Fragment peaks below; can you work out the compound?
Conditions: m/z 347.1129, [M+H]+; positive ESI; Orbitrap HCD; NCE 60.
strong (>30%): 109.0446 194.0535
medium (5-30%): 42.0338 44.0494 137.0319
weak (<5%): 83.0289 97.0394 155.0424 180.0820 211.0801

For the [M+H]+ case the neutral comes to 347.1129 - 1.0073 = 346.1056 Da.
Formula: C14H14F4N4O2, +1.0 ppm, RDBE 8 (one of 47 candidates at 5 ppm).
Diagnostic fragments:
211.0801 C6H10F3N4O+, loss of C8H5FO
194.0535 C6H7F3N3O+, loss of C8H8FNO
109.0446 C7H6F+, loss of C7H9F3N4O2; fluorobenzyl
44.0494 C2H6N+, loss of C12H9F4N3O2
42.0338 C2H4N+, loss of C12H11F4N3O2
Matched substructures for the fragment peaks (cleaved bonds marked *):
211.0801 *NCCn1nc(C(F)(F)F)n(C)c1=O
194.0535 *CCn1nc(C(F)(F)F)n(C)c1=O
109.0446 *Cc1ccc(F)cc1
Assigned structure Cn1c(C(F)(F)F)nn(CCNC(=O)Cc2ccc(F)cc2)c1=O; molecular formula C14H14F4N4O2.
